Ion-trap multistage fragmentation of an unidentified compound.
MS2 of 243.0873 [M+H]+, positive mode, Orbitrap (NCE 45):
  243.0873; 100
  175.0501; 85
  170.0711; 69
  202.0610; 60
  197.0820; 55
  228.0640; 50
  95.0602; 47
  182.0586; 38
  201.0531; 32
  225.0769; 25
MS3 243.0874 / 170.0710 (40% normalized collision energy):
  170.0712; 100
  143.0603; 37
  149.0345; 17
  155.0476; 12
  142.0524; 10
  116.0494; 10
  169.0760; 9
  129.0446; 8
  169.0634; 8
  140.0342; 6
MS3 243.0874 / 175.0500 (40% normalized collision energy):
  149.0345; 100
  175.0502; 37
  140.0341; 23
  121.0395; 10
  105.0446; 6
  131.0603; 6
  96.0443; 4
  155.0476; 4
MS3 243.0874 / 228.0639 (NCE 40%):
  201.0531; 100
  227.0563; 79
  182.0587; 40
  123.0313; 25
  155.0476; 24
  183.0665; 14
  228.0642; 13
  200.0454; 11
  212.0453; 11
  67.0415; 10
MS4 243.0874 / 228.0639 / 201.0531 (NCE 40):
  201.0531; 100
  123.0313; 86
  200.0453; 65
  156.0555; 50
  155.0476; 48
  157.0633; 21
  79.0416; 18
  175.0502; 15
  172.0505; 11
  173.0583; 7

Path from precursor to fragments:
C12H11N4O2+, minus CH3 gives C11H8N4O2+, minus CHN gives C10H7N3O2+
formula: C12H10N4O2
smiles: c1cc(C(=O)O)cc2nc(-c3cnn(C)c3)cn12
